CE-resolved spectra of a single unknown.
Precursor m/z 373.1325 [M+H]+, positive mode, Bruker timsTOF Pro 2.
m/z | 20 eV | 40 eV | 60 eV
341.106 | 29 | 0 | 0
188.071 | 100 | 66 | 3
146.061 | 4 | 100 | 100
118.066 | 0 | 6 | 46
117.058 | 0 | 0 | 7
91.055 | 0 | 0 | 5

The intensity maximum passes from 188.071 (C11H10NO2+) at low energy to 146.061 (C9H8NO+) at high energy.
Assign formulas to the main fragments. 341.106 C19H18ClN2O2+; 188.071 C11H10NO2+; 146.061 C9H8NO+; 118.066 C8H8N+. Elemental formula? C20H21ClN2O3. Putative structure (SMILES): COC(CNC(=O)c1ccc2c(c1)CCN2C(C)=O)c1ccc(Cl)cc1.
